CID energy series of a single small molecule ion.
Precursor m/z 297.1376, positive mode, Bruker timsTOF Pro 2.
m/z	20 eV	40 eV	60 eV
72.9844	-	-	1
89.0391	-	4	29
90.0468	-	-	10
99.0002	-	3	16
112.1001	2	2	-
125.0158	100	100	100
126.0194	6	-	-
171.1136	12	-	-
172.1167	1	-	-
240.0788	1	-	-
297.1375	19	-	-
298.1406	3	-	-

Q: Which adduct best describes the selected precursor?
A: [M+H]+
Q: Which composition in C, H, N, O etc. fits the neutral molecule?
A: C15H21ClN2O2
Q: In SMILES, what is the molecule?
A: CC1CN(C(=O)COCc2ccccc2Cl)CC(C)N1
